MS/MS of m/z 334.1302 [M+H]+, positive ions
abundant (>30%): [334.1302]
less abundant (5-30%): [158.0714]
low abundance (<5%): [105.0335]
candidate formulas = C18H15N5O2 (+1.0 ppm), C10H25ClFN5S2 (+1.6 ppm), C8H21F2N7OS2 (+3.7 ppm); 29 CHNOPSFCl formulas within 5 ppm
formula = C18H15N5O2
fragments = 158.0714 C9H8N3+
smiles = Cn1cnc2cc(-c3noc(CNC(=O)c4ccccc4)n3)ccc21
name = N-{[3-(1-METHYL-1H-1,3-BENZODIAZOL-5-YL)-1,2,4-OXADIAZOL-5-YL]METHYL}BENZAMIDE
instrument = Orbitrap ID-X
collision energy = 20% (normalized)
